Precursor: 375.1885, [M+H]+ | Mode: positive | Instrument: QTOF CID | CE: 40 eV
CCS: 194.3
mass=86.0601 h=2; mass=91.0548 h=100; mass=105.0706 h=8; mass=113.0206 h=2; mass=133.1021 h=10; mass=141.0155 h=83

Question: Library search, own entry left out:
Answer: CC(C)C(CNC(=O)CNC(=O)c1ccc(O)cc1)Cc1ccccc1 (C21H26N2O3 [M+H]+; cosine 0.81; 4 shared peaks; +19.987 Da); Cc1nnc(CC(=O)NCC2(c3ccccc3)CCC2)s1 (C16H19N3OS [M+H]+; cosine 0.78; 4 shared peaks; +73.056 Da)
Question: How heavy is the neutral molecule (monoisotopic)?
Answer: 374.1806
Question: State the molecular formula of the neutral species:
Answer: C21H24F2N2O2
Question: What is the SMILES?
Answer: CC(C)C(NC(=O)CCCNC(=O)c1ccc(F)cc1F)c1ccccc1
